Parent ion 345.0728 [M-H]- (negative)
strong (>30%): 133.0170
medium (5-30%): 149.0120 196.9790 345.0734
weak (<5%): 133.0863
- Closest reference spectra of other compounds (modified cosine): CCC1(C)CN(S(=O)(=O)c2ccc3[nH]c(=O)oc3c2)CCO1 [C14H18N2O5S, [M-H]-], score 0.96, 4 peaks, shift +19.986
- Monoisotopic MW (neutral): 346.0799
- Molecular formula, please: C14H16F2N2O4S
- Connectivity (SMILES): CN(C1CCC(F)(F)CC1)S(=O)(=O)c1ccc2[nH]c(=O)oc2c1
- Name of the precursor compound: N-(4,4-difluorocyclohexyl)-N-methyl-2-oxo-2,3-dihydro-1,3-benzoxazole-6-sulfonamide
- MS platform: Bruker timsTOF Pro 2
- Which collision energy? 40 eV
- CCS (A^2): 174.5
